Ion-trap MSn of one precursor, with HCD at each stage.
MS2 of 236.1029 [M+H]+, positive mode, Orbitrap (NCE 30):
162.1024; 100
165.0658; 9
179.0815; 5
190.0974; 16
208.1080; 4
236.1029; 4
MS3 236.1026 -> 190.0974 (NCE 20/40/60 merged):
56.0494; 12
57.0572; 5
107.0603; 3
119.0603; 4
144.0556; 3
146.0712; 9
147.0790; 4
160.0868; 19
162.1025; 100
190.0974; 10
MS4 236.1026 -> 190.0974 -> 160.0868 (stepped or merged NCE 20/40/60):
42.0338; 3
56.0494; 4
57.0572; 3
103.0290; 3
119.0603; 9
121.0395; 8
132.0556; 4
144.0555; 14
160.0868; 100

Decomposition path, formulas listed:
C11H14N3O3+ -(CH2O2)-> C10H12N3O+ -(CH2O)-> C9H10N3+
Q: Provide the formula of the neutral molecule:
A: C11H13N3O3
Q: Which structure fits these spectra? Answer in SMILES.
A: CN1CCN(c2cccc(C(=O)O)n2)CC1=O
